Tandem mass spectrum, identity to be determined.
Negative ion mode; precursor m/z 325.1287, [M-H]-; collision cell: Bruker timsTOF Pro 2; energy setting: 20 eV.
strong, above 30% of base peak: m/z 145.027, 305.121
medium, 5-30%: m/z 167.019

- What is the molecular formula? C15H17F3N4O
- Output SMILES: CC(C)c1nnc(CNC(=O)Cc2cc(F)c(F)cc2F)n1C
